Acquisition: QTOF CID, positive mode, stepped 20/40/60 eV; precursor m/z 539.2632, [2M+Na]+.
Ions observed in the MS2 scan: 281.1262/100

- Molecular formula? C15H18N2O2
